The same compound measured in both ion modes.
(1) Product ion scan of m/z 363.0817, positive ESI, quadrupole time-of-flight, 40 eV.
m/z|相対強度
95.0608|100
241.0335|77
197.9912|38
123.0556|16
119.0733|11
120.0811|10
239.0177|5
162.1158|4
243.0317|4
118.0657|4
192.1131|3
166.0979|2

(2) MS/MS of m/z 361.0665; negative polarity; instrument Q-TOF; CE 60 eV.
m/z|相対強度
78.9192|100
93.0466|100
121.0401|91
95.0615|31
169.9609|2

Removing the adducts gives 362.0744 from 363.0817 as [M+H]+, 362.0738 from 361.0665 as [M-H]-.
Q: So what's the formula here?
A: C16H19BrN4O
Q: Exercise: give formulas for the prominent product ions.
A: from the [M+H]+ precursor, 241.0335 C10H14BrN2+; 197.9912 C8H9BrN+; 123.0556 C6H7N2O+; 119.0733 C8H9N+; 95.0608 C5H7N2+
Q: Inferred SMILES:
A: Cc1cc(CC(=O)N2CCN(c3cccc(Br)c3)CC2)n[nH]1
